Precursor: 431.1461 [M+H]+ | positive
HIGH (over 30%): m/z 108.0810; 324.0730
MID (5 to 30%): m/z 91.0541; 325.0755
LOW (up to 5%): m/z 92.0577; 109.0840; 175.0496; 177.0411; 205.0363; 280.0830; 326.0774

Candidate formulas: C22H18N6O4 (-0.3 ppm), C14H25ClF6N4S (-1.0 ppm), C16H28F2N2O5S2 (-4.5 ppm), C15H28F5O4PS (+5.2 ppm); 231 CHNOPSFCl formulas within 10 ppm. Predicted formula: C22H18N6O4. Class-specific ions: 91.0541 = benzyl/tropylium. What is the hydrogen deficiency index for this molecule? 17. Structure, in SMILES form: O=C(Cn1c(-c2ncccn2)noc1=O)Nc1ccccc1C(=O)NCc1ccccc1. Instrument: Bruker timsTOF Pro 2. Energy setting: 20 eV. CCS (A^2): 202.6.
